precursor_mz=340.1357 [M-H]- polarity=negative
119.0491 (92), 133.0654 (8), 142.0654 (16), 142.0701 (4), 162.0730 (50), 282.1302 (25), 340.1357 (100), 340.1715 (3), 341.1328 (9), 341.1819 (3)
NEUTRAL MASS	341.1439
CANDIDATE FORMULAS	C11H22F2N5O3P (+0.4 ppm), C17H21F2NO4 (-2.6 ppm), C18H20ClN5 (+6.6 ppm); 50 CHNOPSFCl formulas within 10 ppm
FORMULA	C17H21F2NO4
FRAGMENTS	282.1302 C15H18F2NO2-, 142.0654 C10H8N-, 119.0491 C8H7O-
SMILES	CC(NC(=O)C1CCC(F)(F)CC1)c1ccc(OCC(=O)O)cc1
INSTRUMENT	Bruker timsTOF Pro 2
COLLISION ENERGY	20 eV
CCS	199.2
